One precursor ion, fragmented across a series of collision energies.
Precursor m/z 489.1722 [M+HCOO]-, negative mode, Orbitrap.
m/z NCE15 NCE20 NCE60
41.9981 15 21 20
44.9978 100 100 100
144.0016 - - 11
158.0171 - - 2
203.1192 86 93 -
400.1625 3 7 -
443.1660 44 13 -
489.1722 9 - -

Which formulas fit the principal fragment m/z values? 443.1660 C23H25ClFN4O2-; 203.1192 C12H15N2O-; 144.0016 C6H4ClFN-; 41.9981 CNO-
Determine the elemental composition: C23H26ClFN4O2
Best-matching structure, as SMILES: NC(=O)C1(c2ccccc2)CCN(C(=O)NC2CCN(c3ccc(Cl)c(F)c3)C2)CC1
